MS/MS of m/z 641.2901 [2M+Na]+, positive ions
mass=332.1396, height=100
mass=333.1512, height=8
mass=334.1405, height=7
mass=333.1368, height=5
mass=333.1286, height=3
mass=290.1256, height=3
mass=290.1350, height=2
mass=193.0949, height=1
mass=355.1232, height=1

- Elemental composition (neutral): C15H23N3O2S
- Which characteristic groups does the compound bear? amide; lactam; thiazole
- Inferred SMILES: CCC(NC(=O)C(CC)N1CCCC1=O)c1ncc(C)s1
- MS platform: Bruker timsTOF Pro 2
- Collision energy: stepped 20/40/60 eV
- Collision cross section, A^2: 246.8
